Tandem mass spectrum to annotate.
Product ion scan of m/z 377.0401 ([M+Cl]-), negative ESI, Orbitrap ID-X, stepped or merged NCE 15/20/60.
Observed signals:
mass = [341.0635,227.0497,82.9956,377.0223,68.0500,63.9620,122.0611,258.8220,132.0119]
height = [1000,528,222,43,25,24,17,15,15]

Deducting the [M+Cl]- adduct from the precursor gives 377.0401 - 34.9694 = 342.0707 Da.
Within 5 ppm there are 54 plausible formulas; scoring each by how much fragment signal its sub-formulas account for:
C14H18N2O4S2 -0.3 ppm, 99%
C12H12F2N6O2S -1.0 ppm, 99%
C9H19ClN6O2S2 +2.2 ppm, 99%
C13H16FN4O2PS -2.5 ppm, 99%
C11H16F2N2O6S +2.9 ppm, 99%
Rather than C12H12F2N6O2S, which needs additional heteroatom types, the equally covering C14H18N2O4S2 is selected (-0.3 ppm, RDBE 7).
How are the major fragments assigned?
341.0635 C14H17N2O4S2-, loss of hydrogen chloride (ClH)
227.0497 C9H11N2O3S-, loss of C5H7ClOS
82.9956 C4H3S-, loss of C10H15ClN2O4S
Solution: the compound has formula C14H18N2O4S2 and SMILES Cc1noc(C)c1S(=O)(=O)NC1(c2cccs2)CCOCC1.
